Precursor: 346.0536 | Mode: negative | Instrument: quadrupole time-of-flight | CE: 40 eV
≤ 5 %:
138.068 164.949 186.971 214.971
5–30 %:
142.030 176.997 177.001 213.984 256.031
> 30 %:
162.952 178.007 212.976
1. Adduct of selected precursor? [M-H]-
2. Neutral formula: C14H16Cl2FN3O2
3. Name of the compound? (2S)-N2-[1-(3,5-dichloro-2-fluorophenyl)ethyl]pyrrolidine-1,2-dicarboxamide
4. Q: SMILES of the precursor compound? CC(NC(=O)C1CCCN1C(N)=O)c1cc(Cl)cc(Cl)c1F
